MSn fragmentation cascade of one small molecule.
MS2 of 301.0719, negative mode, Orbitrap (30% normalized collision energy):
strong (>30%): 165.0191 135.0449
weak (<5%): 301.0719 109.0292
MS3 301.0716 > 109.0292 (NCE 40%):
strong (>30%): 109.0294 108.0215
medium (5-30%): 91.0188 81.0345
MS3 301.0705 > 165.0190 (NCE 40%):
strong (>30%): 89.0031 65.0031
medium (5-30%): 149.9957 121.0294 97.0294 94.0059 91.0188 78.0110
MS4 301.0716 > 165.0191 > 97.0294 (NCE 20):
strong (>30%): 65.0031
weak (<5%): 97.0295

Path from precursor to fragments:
C16H13O6- -(C10H8O4)-> C6H5O2-
C16H13O6- -(C8H8O2)-> C8H5O4- -(C3O2)-> C5H5O2-
1. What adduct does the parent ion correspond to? [M-H]-
2. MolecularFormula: C16H14O6
3. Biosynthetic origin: Shikimates and Phenylpropanoids > Flavonoids > Flavanones
4. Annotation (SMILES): COc1cc(O)c2c(c1)OC(c1cc(O)cc(O)c1)CC2=O
5. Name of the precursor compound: Blumeatin
6. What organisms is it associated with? Vitex agnus-castus, Dodonaea viscosa
